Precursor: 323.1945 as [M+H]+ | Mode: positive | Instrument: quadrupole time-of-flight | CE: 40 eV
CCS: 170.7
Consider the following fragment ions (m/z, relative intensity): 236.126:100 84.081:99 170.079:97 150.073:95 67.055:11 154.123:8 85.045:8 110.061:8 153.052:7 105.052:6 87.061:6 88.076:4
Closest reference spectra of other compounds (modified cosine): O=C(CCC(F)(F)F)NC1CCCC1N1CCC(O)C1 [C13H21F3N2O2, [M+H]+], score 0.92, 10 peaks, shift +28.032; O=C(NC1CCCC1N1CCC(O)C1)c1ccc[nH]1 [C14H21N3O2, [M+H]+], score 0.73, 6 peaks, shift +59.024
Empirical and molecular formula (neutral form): C15H25F3N2O2
State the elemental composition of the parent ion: C15H26F3N2O2+
Q: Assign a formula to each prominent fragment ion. 236.126 C11H17F3NO+; 170.079 C6H11F3NO+; 150.073 C6H10F2NO+; 84.081 C5H10N+; 67.055 C5H7+
Candidate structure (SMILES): CC(C)(CC(=O)NC1CCCC1N1CCC(O)C1)C(F)(F)F
Chemical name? 4,4,4-trifluoro-N-[(1R,2S)-2-(3-hydroxypyrrolidin-1-yl)cyclopentyl]-3,3-dimethylbutanamide
